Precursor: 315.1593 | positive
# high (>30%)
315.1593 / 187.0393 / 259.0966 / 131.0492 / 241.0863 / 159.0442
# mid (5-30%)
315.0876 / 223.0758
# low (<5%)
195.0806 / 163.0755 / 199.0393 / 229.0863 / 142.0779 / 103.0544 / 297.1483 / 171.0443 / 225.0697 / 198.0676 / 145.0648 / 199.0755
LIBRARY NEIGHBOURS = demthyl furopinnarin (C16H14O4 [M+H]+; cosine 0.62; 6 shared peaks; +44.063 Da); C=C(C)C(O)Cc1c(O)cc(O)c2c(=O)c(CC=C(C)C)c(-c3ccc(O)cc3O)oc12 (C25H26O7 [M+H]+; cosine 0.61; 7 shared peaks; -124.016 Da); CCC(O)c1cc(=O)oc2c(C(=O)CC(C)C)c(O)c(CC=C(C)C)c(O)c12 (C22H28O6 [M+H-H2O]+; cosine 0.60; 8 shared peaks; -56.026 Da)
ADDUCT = [M+H]+
CANDIDATE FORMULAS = C19H22O4 (+0.7 ppm), C10H16F2N10 (-2.3 ppm), C12H19F5N4 (-3.1 ppm); 17 CHNOPSFCl formulas within 5 ppm
FORMULA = C19H22O4
FRAGMENTS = 259.0966 C15H15O4+; 187.0393 C11H7O3+; 131.0492 C9H7O+
RDBE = 9
CLASS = Coumarins and derivatives / Furanocoumarins
SMILES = CC(C)=CCc1c2c(cc3ccc(=O)oc13)CC(C(C)(C)O)O2
NAME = 2-(2-hydroxypropan-2-yl)-9-(3-methylbut-2-enyl)-2,3-dihydrofuro[3,2-g]chromen-7-one
INSTRUMENT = Orbitrap ID-X
COLLISION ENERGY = merged NCE 20/30/60
